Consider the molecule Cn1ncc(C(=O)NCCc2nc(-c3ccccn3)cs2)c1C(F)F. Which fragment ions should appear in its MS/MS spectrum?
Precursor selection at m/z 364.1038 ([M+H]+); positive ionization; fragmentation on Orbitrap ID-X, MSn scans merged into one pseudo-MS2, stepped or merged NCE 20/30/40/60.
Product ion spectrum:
51.0229 5
65.0385 12
78.0338 14 C5H4N+
92.0494 7
96.0444 12
109.0106 7
110.0600 13
135.0137 8
136.0215 73
159.0364 4 C6H5F2N2O+
189.0481 100 C10H9N2S+
364.1038 3 C16H16F2N5OS+
